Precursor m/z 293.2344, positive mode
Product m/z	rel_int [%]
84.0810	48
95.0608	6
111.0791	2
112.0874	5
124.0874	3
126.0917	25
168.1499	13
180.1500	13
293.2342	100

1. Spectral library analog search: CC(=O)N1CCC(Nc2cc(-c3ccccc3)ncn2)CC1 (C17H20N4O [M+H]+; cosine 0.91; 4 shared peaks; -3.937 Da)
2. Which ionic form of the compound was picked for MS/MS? [M+H]+
3. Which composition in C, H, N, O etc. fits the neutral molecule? C16H28N4O
4. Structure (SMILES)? CCc1c(NC2CCN(C(C)=O)CC2)cnn1CC(C)C
5. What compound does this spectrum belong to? 1-(4-{[5-ethyl-1-(2-methylpropyl)-1H-pyrazol-4-yl]amino}piperidin-1-yl)ethan-1-one
6. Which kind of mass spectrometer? Bruker timsTOF Pro 2
7. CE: stepped 20/40/60 eV
8. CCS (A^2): 176.8
